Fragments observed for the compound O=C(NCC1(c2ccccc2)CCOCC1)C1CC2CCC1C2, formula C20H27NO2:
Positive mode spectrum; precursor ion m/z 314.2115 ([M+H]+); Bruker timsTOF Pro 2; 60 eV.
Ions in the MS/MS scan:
67.055;18 C5H7+
91.055;23 C7H7+
93.071;8 C7H9+
95.086;100 C7H11+
128.063;4 C10H8+
129.071;12 C10H9+
131.086;3 C10H11+
142.079;4 C11H10+
